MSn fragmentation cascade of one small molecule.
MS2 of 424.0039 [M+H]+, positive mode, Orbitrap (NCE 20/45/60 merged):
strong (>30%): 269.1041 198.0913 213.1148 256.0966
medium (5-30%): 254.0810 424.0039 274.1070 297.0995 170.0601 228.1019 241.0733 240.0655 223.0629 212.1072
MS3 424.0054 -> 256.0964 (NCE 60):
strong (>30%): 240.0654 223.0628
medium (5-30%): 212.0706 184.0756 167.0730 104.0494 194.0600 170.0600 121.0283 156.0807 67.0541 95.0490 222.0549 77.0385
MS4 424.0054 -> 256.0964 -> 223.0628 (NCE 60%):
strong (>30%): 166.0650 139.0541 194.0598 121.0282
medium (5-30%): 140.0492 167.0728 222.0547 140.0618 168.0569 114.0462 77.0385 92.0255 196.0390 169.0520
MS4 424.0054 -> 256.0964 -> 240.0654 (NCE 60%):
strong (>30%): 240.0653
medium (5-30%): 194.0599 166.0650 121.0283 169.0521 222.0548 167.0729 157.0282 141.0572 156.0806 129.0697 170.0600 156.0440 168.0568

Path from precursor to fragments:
C17H15INO4+ -(C2HIO)-> C15H14NO3+ -(CH5O)-> C14H9NO2+
C17H15INO4+ -(C2HIO)-> C15H14NO3+ -(CH4)-> C14H10NO3+
Formula: C17H14INO4. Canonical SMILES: CC(C)c1cc2oc(=O)c(I)c(O)c2c(=O)n1-c1ccccc1.
